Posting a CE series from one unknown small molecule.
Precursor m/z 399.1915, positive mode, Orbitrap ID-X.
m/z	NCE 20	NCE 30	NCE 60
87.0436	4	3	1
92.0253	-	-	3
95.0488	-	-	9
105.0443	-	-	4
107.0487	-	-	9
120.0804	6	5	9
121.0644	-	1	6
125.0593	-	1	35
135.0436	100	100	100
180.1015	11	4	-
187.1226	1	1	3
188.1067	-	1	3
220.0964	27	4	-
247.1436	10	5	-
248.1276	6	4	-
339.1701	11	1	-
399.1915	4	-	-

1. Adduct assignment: [M+H]+
2. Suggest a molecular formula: C22H26N2O5
3. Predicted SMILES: C(=O)(CCCNC(=O)c1cccc(OC)c1)NC(Cc1ccccc1)C(=O)OC
